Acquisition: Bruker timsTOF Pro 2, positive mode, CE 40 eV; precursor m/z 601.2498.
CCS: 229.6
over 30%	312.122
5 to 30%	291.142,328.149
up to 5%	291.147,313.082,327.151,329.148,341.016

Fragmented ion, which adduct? [2M+Na]+. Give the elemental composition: C16H19NO4. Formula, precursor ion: C32H38N2NaO8+. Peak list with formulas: 312.122 C16H19NNaO4+.
